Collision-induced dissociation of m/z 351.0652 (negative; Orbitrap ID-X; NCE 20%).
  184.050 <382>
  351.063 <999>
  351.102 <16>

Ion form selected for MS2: [M-H]-
Neutral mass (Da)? 352.0727
Anyone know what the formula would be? C18H13ClN4O2
Which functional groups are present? ketone; aniline nitrogen; benzene ring; pyrimidine; aryl chloride
Elucidated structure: NC1=C(c2nc(=O)c3ccccc3[nH]2)C(=O)CN1c1ccc(Cl)cc1
